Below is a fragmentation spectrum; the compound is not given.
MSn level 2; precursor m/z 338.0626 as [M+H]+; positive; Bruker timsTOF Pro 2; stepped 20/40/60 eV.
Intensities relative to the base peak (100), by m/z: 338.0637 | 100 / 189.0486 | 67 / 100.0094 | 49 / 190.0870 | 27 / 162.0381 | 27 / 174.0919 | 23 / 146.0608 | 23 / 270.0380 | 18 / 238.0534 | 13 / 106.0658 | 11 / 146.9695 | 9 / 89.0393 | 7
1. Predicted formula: C14H15N3O3S2
2. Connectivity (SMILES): O=C(NCc1ccc(S(=O)(=O)Nc2nccs2)cc1)C1CC1
